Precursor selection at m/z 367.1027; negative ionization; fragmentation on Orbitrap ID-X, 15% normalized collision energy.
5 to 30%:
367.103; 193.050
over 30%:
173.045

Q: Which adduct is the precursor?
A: [M-H]-
Q: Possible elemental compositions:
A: C17H20O9 (-2.1 ppm), C10H16F3N8O2P (+3.8 ppm), C12H23F3O7S (-4.6 ppm); 60 CHNOPSFCl formulas within 5 ppm
Q: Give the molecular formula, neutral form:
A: C17H20O9
Q: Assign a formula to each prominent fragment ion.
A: 193.050 C10H9O4-, 173.045 C7H9O5-
Q: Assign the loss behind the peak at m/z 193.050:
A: C7H10O5
Q: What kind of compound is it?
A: Organic oxygen compounds > Organooxygen compounds > Alcohols and polyols
Q: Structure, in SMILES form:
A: C1(OC(=O)C=Cc2ccc(O)c(OC)c2)C(O)CC(O)(C(=O)O)CC1O
Q: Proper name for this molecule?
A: 4-Feruloylquinic acid
Q: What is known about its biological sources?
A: Coffea canephora, Coffea arabica
